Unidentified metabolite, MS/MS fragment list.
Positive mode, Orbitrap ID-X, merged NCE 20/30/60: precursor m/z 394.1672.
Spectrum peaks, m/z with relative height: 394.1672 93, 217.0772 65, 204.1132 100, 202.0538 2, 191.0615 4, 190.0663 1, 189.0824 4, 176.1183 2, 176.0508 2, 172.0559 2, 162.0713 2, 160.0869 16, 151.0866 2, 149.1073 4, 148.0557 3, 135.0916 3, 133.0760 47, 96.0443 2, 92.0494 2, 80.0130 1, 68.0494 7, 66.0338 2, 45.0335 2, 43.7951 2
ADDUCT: [M+H]+
NEUTRAL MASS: 393.1601
PRECURSOR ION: C21H21FN5O2+
FRAGMENTS: 217.0772 C12H10FN2O+, 204.1132 C11H14N3O+, 189.0824 C11H10FN2+, 160.0869 C9H10N3+, 133.0760 C8H9N2+
FORMULA: C21H20FN5O2
RDBE: 14
GROUPS: amide, benzene ring, pyrimidine, aryl fluoride
SMILES: Cc1cc(C(=O)NCCn2nc(-c3ccc(F)cc3)ccc2=O)nc(C2CC2)n1
